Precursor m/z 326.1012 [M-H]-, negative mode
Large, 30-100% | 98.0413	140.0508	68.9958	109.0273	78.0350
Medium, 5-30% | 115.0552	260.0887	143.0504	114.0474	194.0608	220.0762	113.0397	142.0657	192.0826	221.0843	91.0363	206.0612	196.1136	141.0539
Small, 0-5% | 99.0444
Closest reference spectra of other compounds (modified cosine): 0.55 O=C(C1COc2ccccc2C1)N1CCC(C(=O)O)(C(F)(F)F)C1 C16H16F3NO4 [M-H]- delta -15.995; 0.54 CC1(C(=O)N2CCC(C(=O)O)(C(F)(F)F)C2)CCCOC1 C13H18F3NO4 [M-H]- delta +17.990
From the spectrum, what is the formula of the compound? C16H16F3NO3
Report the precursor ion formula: C16H15F3NO3-
Which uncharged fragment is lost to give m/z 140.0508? C6H9F3O3
Inferred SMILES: O=C(c1ccc2c(c1)CCC2)N1CCC(C(=O)O)(C(F)(F)F)C1
Name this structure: 1-(2,3-dihydro-1H-indene-5-carbonyl)-3-(trifluoromethyl)pyrrolidine-3-carboxylic acid
Which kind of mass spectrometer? Bruker timsTOF Pro 2
Energy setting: 60 eV
Collision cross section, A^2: 177.0
